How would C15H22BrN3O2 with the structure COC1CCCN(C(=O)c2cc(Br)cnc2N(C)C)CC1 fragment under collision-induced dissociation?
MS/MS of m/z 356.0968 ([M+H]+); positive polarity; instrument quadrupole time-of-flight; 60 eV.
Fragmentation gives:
Tall (>30%): 119.061, 155.945, 198.987, 226.982
Medium (5-30%): 78.034, 79.042, 93.058, 157.960, 169.961
Collision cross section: 172.6
